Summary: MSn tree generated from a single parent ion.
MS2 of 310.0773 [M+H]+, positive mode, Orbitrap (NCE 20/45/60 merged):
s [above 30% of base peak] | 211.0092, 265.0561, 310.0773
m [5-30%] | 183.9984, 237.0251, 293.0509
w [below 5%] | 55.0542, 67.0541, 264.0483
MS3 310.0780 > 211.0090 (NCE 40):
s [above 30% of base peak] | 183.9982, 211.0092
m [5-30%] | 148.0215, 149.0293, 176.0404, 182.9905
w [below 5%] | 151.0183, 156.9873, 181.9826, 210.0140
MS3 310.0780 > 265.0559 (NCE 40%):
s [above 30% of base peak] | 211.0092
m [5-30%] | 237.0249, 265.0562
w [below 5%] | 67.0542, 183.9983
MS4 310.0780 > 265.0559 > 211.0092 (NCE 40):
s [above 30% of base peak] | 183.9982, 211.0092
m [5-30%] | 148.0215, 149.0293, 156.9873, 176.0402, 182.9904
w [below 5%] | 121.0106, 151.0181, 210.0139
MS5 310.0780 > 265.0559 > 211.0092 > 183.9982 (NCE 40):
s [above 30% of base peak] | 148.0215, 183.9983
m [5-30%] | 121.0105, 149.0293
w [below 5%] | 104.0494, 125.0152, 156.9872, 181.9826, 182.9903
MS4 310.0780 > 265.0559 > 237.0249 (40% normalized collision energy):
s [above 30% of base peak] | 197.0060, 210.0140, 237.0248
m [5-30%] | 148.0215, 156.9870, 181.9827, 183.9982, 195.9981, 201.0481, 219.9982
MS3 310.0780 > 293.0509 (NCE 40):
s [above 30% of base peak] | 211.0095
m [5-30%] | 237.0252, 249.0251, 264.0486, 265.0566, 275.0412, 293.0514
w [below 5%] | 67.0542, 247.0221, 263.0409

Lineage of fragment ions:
C14H17ClN3OS+ -(C5H9NO)-> C9H8ClN2S+
C14H17ClN3OS+ -(CH3NO)-> C13H14ClN2S+ -(C4H6)-> C9H8ClN2S+ -(CHN)-> C8H7ClNS+
C14H17ClN3OS+ -(CH3NO)-> C13H14ClN2S+ -(C2H4)-> C11H10ClN2S+
C14H17ClN3OS+ -(H3N)-> C14H14ClN2OS+
Q: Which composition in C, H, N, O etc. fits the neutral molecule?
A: C14H16ClN3OS
Q: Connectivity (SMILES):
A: Cc1cc(Cl)cc2sc(N3CCC(C(N)=O)CC3)nc12
Q: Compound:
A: 1-(6-Chloro-4-methyl-1,3-benzothiazol-2-yl)piperidine-4-carboxamide
